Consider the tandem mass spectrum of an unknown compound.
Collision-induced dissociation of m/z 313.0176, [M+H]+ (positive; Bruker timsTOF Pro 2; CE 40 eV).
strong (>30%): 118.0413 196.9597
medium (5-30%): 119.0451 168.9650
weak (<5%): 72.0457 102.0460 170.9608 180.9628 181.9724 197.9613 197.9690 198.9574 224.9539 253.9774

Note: [M+H]+ assumed; M = 313.0176 - 1.0073 = 312.0103 Da.
Elemental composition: C12H13BrN2O3, -2.0 ppm, RDBE 7.
Interpretation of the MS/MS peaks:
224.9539 C9H6BrO2+, loss of C3H8N2O
196.9597 C8H6BrO+, loss of C4H8N2O2
168.9650 C7H6Br+, loss of C5H8N2O3
118.0413 C8H6O+, loss of C4H8BrN2O2
72.0457 C3H6NO+, loss of C9H8BrNO2
Annotation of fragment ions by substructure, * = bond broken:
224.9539 *C(=O)C1Cc2cc(Br)ccc2O1
196.9597 *C1Cc2cc(Br)ccc2O1
168.9650 *Cc1cc(Br)ccc1*
118.0413 *c1ccc2c(c1)CC(*)O2
Taken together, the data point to NC(=O)CCNC(=O)C1Cc2cc(Br)ccc2O1 (C12H13BrN2O3).
